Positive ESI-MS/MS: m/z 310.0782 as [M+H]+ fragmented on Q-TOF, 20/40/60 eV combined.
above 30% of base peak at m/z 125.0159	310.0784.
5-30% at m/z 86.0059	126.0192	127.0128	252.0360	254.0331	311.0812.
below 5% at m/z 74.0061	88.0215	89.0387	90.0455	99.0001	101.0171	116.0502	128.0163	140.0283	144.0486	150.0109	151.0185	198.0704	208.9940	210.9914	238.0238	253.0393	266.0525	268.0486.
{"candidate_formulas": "C7H7F4N9O (-0.1 ppm), C14H16ClN3OS (+2.1 ppm), C12H15N5OS2 (-2.8 ppm), C14H10F3N3O2 (-5.1 ppm), C11H16FNO6S (+8.7 ppm); 62 CHNOPSFCl formulas within 10 ppm", "formula": "C14H16ClN3OS", "fragments": "266.0525 C12H13ClN3S+, 252.0360 C11H11ClN3S+, 208.9940 C9H6ClN2S+, 125.0159 C7H6Cl+, 89.0387 C7H5+", "smiles": "CC1CN(c2nnc(Cc3ccc(Cl)cc3)s2)CCO1"}
